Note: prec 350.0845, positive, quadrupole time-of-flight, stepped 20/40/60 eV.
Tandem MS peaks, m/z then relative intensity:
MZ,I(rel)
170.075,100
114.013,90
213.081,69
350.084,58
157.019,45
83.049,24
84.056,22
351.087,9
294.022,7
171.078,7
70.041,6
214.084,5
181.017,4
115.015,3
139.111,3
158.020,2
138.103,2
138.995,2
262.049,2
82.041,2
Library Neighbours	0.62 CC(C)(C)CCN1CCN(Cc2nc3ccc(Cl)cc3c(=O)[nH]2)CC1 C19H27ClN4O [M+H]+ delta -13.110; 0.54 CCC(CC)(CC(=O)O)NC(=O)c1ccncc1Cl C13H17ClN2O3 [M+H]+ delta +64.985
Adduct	[M+H]+
Formula	C15H16ClN5OS
Fragments	170.075 C7H12N3S+, 114.013 C3H4N3S+, 84.056 C3H6N3+
Rdbe	10
Smiles	CC(C)Cn1ncnc1CSc1nnc(-c2ccccc2Cl)o1
